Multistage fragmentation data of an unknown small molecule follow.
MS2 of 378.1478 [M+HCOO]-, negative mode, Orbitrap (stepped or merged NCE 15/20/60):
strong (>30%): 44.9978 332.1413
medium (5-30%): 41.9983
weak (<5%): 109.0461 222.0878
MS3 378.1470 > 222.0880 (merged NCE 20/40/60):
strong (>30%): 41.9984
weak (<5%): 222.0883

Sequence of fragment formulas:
C18H21FN3O5- -(C8H9FO2)-> C10H12N3O3-
{"formula": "C17H20FN3O3", "smiles": "Cc1noc(C2CC(O)C(CNC(=O)Cc3ccc(F)cc3)C2)n1"}
